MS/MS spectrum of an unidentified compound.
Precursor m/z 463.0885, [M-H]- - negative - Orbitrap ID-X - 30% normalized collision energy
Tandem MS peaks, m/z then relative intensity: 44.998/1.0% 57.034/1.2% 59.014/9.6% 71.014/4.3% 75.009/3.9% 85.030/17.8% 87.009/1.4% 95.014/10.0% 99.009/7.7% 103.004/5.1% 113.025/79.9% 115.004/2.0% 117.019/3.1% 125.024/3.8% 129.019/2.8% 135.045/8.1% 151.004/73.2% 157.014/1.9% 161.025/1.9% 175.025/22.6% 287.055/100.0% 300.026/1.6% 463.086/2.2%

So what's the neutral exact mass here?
464.0955
Deduce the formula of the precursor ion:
C21H19O12-
For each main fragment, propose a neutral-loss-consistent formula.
175.025 C6H7O6-; 151.004 C7H3O4-; 113.025 C5H5O3-
Which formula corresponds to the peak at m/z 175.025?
C6H7O6-
Loss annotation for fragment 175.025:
C15H12O6
Substructure-indicative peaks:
175.025 = glucuronate minus water, 113.025 = hexuronic-acid or hexose ring fragment, 59.014 = acetate or sugar cross-ring ion
Give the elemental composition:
C21H20O12
What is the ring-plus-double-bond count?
12
What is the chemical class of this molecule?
Phenylpropanoids and polyketides > Flavonoids > Flavonoid glycosides
Biosynthetic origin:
Shikimates and Phenylpropanoids; Flavonoids; Flavanones
Functional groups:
carboxylic acid, ketone, phenol, alcohol, glycoside, benzene ring
Inferred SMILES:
O=C1CC(c2ccc(O)c(O)c2)Oc2cc(OC3OC(C(=O)O)C(O)C(O)C3O)cc(O)c21
Name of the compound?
Eriodictyol 7-O-glucuronide
